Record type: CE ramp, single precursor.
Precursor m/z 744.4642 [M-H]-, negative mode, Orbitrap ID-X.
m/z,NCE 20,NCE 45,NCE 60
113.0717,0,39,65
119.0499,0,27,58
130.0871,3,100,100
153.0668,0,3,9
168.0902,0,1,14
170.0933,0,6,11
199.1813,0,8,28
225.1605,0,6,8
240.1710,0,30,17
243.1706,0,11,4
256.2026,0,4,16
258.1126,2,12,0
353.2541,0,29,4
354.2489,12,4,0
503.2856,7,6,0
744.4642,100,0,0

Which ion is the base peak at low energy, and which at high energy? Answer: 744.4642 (C38H62N7O8-) and 130.0871 (C6H12NO2-), respectively.
- Assign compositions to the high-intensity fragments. 258.1126 C15H16NO3-, 256.2026 C13H26N3O2-, 243.1706 C12H23N2O3-, 240.1710 C12H22N3O2-, 199.1813 C11H23N2O-, 130.0871 C6H12NO2-, 119.0499 C8H7O-, 113.0717 C5H9N2O-
- What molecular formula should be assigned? C38H63N7O8
- Annotated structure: CCC(C)C(NC(=O)C(Cc1ccc(O)cc1)NC(=O)C1CCCN1C(=O)C(NC(=O)C(N)CCCCN)C(C)CC)C(=O)NC(CC(C)C)C(=O)O
- Which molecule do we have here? Neuromedin N
